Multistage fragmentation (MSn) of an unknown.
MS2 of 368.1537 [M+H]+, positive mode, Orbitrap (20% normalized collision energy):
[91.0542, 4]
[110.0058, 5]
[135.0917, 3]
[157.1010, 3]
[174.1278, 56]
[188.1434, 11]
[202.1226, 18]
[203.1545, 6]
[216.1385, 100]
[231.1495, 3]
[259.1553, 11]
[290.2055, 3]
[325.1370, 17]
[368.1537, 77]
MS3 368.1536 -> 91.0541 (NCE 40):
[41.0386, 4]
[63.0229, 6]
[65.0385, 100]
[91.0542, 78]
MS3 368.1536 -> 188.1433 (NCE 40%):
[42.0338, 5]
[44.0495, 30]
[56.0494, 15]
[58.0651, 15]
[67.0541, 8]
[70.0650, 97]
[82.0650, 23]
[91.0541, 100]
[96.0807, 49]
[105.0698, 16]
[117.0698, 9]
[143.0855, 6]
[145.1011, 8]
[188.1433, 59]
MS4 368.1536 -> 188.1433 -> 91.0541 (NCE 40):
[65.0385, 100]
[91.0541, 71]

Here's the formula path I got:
C19H22N5OS+ -(C12H15N5OS)-> C7H7+
C19H22N5OS+ -(C6H4N4OS)-> C13H18N+ -(C6H11N)-> C7H7+
{"formula": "C19H21N5OS", "smiles": "N1(C(=O)Cn2nnnc2-c2ccsc2)CCC(Cc2ccccc2)CC1"}
